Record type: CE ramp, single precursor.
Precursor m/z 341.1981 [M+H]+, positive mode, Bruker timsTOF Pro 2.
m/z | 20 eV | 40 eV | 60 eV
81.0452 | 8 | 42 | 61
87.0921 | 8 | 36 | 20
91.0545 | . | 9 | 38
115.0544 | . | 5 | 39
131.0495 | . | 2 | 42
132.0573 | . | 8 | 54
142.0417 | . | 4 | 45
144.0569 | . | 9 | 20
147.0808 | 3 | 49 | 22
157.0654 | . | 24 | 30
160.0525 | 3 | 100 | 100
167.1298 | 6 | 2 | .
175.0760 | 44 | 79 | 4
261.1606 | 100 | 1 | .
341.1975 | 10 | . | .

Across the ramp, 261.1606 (C15H21N2O2+) is the base peak at the low end and 160.0525 (C8H6N3O+) at the high end.
Q: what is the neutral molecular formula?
C19H24N4O2
Proposed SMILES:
COc1ccc(C2CC2C(=O)N2CCN(Cc3cn[nH]c3)CC2)cc1
